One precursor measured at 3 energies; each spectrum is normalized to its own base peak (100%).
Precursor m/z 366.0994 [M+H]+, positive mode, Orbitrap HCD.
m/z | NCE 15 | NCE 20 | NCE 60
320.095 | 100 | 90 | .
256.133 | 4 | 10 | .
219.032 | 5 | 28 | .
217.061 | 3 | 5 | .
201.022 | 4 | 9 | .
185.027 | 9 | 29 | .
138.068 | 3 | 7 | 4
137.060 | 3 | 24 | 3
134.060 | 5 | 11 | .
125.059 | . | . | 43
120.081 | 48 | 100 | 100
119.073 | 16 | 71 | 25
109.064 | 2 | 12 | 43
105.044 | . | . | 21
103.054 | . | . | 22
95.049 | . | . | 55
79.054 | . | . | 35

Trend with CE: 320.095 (C16H18NO4S+) dominant early, 120.081 (C8H10N+) dominant late.
{"fragments": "320.095 C16H18NO4S+, 185.027 C8H9O3S+, 137.060 C8H9O2+, 134.060 C8H8NO+, 125.059 C7H9O2+, 120.081 C8H10N+, 119.073 C8H9N+, 109.064 C7H9O+", "formula": "C17H19NO6S", "smiles": "c1(S(=O)(=O)NC(Cc2ccccc2)C(=O)O)cc(OC)ccc1OC"}
